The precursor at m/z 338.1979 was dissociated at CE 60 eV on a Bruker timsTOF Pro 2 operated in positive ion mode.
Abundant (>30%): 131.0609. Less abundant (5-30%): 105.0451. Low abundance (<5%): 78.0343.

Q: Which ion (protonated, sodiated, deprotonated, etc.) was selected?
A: [M+H]+
Q: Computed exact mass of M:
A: 337.1903
Q: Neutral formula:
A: C19H23N5O
Q: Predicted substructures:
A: tertiary amine; pyridine; piperidine; imidazole
Q: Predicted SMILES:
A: c1ccn2cc(CN3CCCCC3c3nnc(C4CCC4)o3)nc2c1
Q: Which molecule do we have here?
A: 2-(5-cyclobutyl-1,3,4-oxadiazol-2-yl)-1-({imidazo[1,2-a]pyridin-2-yl}methyl)piperidine
